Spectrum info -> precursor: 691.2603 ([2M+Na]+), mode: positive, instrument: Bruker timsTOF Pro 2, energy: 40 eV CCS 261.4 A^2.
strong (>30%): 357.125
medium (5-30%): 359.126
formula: C17H22N2O3S
rdbe: 8
